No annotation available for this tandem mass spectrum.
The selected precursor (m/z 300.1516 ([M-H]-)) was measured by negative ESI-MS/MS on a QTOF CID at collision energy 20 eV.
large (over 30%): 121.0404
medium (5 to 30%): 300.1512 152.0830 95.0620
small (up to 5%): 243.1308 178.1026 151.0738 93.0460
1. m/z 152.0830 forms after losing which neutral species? C10H9F
2. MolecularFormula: C17H20FN3O
3. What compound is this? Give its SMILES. Cc1cc(CC(=O)N(C)C(c2ccc(F)cc2)C2CC2)n[nH]1
4. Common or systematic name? N-[cyclopropyl(4-fluorophenyl)methyl]-N-methyl-2-(5-methyl-1H-pyrazol-3-yl)acetamide
